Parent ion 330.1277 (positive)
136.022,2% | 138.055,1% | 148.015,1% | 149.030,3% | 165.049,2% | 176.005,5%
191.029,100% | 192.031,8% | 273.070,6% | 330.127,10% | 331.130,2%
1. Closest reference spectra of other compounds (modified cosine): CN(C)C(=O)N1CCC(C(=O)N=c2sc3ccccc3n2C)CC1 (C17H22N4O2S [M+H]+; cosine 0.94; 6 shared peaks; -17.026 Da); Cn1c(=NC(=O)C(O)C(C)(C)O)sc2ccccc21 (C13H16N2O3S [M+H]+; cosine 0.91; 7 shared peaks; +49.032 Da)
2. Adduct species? [M+H]+
3. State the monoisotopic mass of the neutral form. 329.1198
4. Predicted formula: C17H19N3O2S
5. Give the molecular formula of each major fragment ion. 273.070 C14H13N2O2S+; 191.029 C9H7N2OS+; 176.005 C8H4N2OS+
6. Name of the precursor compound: N1-cyclopropyl-N'1-(3-methyl-2,3-dihydro-1,3-benzothiazol-2-ylidene)cyclobutane-1,1-dicarboxamide
7. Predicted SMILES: Cn1c(=NC(=O)C2(C(=O)NC3CC3)CCC2)sc2ccccc21
8. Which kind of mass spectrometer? Bruker timsTOF Pro 2
9. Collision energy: stepped 20/40/60 eV
10. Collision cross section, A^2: 177.6
